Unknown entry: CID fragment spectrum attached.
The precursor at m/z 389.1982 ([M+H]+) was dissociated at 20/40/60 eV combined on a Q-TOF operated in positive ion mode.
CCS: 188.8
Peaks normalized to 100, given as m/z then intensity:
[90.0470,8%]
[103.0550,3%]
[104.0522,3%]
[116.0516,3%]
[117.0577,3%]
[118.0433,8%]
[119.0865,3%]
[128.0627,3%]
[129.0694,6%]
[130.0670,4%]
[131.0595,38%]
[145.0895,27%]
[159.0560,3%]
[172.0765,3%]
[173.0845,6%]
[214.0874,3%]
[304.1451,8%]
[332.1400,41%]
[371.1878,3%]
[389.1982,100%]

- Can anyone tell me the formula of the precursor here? C23H25N4O2+
- Main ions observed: 332.1400 C20H18N3O2+, 145.0895 C10H11N+, 131.0595 C8H7N2+
- Which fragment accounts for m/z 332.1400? C20H18N3O2+
- Single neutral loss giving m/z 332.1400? C3H7N
- Which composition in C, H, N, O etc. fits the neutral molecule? C23H24N4O2
- DBE: 14
- Deduced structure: O=C(NC1CC1)c1ccc(CN(C(=O)Cn2cnc3ccccc32)C2CC2)cc1
